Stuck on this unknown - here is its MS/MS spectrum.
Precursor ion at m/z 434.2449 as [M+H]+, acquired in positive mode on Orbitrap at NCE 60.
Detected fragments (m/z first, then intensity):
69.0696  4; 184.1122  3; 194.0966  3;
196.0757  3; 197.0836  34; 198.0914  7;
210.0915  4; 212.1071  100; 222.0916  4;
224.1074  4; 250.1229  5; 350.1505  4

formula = C26H31N3O3
smiles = C=CC(C)(C)c1[nH]c2cc3c(cc2c1CC1NC(=O)C2CCCN2C1=O)C=CC(C)(C)O3
name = Asperversiamide F
